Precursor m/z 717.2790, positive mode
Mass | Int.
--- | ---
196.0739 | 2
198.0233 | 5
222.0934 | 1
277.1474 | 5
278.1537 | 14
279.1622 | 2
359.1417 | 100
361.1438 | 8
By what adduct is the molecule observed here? [2M+H]+
Neutral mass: 358.1351
Elemental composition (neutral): C19H22N2O3S
For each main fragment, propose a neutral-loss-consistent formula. 278.1537 C19H20NO+, 198.0233 C8H8NO3S+
RDBE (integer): 10
Q: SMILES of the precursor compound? Cc1ccc(S(N)(=O)=O)c(C(=O)N2CC(C(C)C)c3ccccc32)c1
MS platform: Bruker timsTOF Pro 2
Which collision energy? stepped 20/40/60 eV
CCS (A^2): 256.9
